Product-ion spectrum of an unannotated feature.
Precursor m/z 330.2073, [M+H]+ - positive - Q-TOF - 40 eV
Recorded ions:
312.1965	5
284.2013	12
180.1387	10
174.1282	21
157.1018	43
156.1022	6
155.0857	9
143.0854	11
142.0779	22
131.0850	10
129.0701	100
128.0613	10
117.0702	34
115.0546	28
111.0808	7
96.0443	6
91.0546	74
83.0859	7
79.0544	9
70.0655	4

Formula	C20H27NO3
Smiles	CC(C)CC(CC(=O)O)C(=O)N1CC2CC(c3ccccc3)C2C1
